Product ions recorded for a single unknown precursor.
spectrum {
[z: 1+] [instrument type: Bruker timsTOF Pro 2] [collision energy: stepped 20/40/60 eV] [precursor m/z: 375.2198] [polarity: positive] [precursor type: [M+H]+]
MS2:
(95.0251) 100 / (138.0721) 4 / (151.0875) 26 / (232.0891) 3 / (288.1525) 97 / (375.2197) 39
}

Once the [M+H]+ adduct is accounted for, M = 375.2198 - 1.0073 = 374.2125 Da.
Of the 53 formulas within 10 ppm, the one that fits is C20H27FN4O2 (+1.9 ppm, RDBE 9).
MS2 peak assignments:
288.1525 C16H19FN3O+, loss of morpholine (C4H9NO)
232.0891 C12H11FN3O+, loss of C8H17NO
138.0721 C8H9FN+, loss of C12H19N3O2
Substructure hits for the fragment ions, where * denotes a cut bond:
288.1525 *C(CNC(=O)c1cnn(C(C)(C)C)c1)c1cccc(F)c1
232.0891 *C(CNC(=O)c1cnn(*)c1)c1cccc(F)c1
138.0721 *NCC(*)c1cccc(F)c1
What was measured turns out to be CC(C)(C)n1cc(C(=O)NCC(c2cccc(F)c2)N2CCOCC2)cn1, i.e. C20H27FN4O2.
